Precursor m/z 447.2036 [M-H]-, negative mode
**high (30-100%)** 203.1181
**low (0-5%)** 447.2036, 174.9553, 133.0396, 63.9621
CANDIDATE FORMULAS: C25H28N4O4 (-0.4 ppm), C21H35F2N2O2PS (-3.6 ppm), C13H32N6O11 (-4.5 ppm), C23H33FN4S2 (-4.9 ppm); 83 CHNOPSFCl formulas within 5 ppm
FORMULA: C25H28N4O4
SMILES: COc1ccccc1-c1noc(CCCC(=O)Nc2ccc(C(=O)N3CCCCC3)cc2)n1
NAME: 4-[3-(2-methoxyphenyl)-1,2,4-oxadiazol-5-yl]-N-[4-(piperidin-1-ylcarbonyl)phenyl]butanamide
INSTRUMENT: Orbitrap ID-X
COLLISION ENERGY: NCE 30%
